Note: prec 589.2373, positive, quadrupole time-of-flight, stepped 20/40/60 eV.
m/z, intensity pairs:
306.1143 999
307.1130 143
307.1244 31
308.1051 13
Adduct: [2M+Na]+
Neutral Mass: 283.1242
Formula: C14H21NO3S
